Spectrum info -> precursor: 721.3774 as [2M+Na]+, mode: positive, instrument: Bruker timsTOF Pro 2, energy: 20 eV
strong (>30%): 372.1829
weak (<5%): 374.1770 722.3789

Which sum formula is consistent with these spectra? C17H27N5OS. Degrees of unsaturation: 7.
